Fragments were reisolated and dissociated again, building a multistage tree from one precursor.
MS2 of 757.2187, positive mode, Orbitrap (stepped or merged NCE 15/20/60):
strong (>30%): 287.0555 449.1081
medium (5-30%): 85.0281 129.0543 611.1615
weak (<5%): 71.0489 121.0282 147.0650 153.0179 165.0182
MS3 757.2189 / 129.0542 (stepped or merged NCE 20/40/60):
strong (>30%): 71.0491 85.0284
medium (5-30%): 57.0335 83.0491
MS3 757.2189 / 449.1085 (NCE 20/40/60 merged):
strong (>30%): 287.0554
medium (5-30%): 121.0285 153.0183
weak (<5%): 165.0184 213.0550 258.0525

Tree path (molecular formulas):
C33H41O20+, minus C27H32O17 gives C6H9O3+
C33H41O20+, minus C12H20O9 gives C21H21O11+
{"adduct": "[M+H]+", "formula": "C33H40O20", "name": "Kaempferol 3-O-neohesperidoside 7-O-glucoside", "smiles": "CC1OC(OC2C(Oc3c(-c4ccc(O)cc4)oc4cc(OC5OC(CO)C(O)C(O)C5O)cc(O)c4c3=O)OC(CO)C(O)C2O)C(O)C(O)C1O", "reported_from": "Blackstonia perfoliata, Allium ursinum, Allium neapolitanum"}
